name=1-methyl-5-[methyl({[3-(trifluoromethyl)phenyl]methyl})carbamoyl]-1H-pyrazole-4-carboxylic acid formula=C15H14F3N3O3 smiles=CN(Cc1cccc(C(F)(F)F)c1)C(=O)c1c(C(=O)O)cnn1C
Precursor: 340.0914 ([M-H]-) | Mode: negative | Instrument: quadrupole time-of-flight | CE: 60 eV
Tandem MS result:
67.0303 8 C3H3N2-
81.0459 16 C4H5N2-
126.0354 26 C9H4N-
145.0266 19 C7H4F3-
159.0431 100 C8H6F3-
199.0244 13
199.0299 7
221.0587 4
Ion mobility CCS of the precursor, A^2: 177.6
